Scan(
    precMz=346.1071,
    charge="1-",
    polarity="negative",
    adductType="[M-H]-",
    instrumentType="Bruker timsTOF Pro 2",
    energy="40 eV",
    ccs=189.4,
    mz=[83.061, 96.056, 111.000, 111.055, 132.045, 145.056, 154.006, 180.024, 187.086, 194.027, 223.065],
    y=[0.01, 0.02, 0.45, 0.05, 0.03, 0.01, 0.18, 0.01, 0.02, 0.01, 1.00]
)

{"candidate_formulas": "C16H18ClN5O2 (-1.5 ppm), C11H20F3N3O4S (+4.9 ppm), C14H17N7O2S (-6.0 ppm); 75 CHNOPSFCl formulas within 10 ppm", "formula": "C16H18ClN5O2", "precursor_ion": "C16H17ClN5O2-", "fragments": "223.065 C11H12ClN2O-, 154.006 C7H5ClNO-, 111.055 C5H7N2O-, 111.000 C6H4Cl-", "rdbe": "10", "smiles": "Cn1nccc1NC(=O)N1CCN(C(=O)c2cccc(Cl)c2)CC1", "name": "4-(3-chlorobenzoyl)-N-(1-methyl-1H-pyrazol-5-yl)piperazine-1-carboxamide"}
